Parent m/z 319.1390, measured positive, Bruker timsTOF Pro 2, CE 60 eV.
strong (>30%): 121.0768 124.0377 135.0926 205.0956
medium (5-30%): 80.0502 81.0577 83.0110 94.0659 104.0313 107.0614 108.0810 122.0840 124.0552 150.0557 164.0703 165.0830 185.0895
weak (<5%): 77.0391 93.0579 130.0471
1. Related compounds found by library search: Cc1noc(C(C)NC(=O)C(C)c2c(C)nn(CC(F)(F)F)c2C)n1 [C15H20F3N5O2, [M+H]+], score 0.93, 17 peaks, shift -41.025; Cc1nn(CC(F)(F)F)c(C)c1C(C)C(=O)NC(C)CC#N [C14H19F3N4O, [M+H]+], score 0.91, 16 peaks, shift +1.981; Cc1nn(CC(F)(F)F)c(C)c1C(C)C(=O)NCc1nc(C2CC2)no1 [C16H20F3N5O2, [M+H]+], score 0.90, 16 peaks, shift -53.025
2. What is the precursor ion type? [M+H]+
3. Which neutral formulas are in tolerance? C14H22O8 (+0.8 ppm), C16H19FN4S (+0.9 ppm), C13H17F3N4O2 (+4.3 ppm), C15H24ClFN2S (-4.9 ppm), C15H23FO4S (+5.1 ppm); 47 CHNOPSFCl formulas within 10 ppm
4. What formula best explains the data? C13H17F3N4O2
5. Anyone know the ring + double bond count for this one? 6
6. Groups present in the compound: methoxy, pyrazole, trifluoromethyl
7. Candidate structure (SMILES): COCc1noc(C(C)c2c(C)nn(CC(F)(F)F)c2C)n1
